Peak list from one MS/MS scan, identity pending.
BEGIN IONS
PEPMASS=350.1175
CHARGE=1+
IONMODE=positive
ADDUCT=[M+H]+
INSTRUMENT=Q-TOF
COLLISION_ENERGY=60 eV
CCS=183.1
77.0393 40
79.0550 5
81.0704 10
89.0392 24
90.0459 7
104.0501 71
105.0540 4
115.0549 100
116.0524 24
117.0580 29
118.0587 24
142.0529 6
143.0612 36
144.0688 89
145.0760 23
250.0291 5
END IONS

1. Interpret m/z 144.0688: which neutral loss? C7H12NO4S
2. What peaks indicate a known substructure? 77.0393 = phenyl
3. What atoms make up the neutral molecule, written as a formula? C16H19N3O4S
4. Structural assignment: CC1(C(=O)O)CCCC1NS(=O)(=O)c1cnn(-c2ccccc2)c1
